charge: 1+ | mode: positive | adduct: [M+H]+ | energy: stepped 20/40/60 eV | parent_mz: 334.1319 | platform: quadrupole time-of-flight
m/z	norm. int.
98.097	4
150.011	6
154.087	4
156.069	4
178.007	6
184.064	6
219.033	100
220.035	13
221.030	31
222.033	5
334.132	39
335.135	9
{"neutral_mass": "333.1244", "formula": "C17H20ClN3O2", "fragments": "219.033 C11H8ClN2O+, 156.069 C10H8N2+, 98.097 C6H12N+", "groups": "amide; alcohol; benzene ring; pyrrolidine; pyrazole; aryl chloride", "smiles": "Cn1cc(C(=O)N2CCC(CCO)C2)c(-c2ccccc2Cl)n1", "name": "2-{1-[3-(2-chlorophenyl)-1-methyl-1H-pyrazole-4-carbonyl]pyrrolidin-3-yl}ethan-1-ol"}
